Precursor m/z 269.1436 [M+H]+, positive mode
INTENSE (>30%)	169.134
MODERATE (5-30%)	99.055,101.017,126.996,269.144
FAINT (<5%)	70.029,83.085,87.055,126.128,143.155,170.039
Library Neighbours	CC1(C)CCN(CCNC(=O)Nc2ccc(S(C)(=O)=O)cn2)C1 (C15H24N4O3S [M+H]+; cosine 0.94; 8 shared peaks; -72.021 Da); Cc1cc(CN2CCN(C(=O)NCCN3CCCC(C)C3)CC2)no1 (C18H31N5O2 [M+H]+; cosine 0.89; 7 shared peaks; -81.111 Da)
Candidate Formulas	C12H26ClO2P (+1.6 ppm), C12H20N4OS (+2.0 ppm), C11H24O5S (+7.0 ppm), C14H18F2N2O (-8.9 ppm); 16 CHNOPSFCl formulas within 10 ppm
Formula	C12H20N4OS
Fragments	169.134 C9H17N2O+; 101.017 C3H5N2S+; 99.055 C4H7N2O+
Groups	tertiary amine; urea; piperidine; thiazole
Smiles	C1CCCN(CCNC(=O)Nc2nccs2)C1C
Instrument	Bruker timsTOF Pro 2
Collision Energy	20/40/60 eV combined
Ccs	159.9
